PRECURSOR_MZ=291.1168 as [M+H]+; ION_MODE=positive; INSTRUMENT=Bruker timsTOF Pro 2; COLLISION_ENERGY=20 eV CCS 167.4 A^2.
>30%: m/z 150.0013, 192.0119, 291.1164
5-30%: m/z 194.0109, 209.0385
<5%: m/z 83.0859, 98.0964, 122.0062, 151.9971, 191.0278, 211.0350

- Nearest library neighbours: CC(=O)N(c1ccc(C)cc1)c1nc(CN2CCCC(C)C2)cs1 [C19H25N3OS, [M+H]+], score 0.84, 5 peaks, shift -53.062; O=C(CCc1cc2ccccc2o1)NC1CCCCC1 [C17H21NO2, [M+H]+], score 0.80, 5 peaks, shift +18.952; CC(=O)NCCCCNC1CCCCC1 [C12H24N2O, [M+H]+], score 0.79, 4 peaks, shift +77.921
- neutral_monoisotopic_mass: 290.1089
- What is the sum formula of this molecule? C15H18N2O2S
- Inferred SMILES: Cc1onc(-c2cccs2)c1C(=O)NC1CC(C)(C)C1
